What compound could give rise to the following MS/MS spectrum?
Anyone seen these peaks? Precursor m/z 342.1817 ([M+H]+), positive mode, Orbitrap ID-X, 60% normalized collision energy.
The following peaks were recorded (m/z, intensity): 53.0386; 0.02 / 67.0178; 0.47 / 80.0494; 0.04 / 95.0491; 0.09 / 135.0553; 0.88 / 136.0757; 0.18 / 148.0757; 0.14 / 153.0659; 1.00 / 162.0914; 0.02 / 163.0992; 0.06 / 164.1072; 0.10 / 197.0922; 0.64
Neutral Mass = 341.1739
Precursor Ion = C19H24N3O3+
Fragments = 164.1072 C10H14NO+, 163.0992 C10H13NO+, 153.0659 C7H9N2O2+, 148.0757 C9H10NO+, 136.0757 C8H10NO+, 135.0553 C7H7N2O+, 67.0178 C4H3O+
Formula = C19H23N3O3
Rdbe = 10
Groups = amide, methoxy, benzene ring, pyrazole
Smiles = COc1ccc2c(c1)CCCN2C(=O)c1n[nH]c2c1CC(C)OC2C
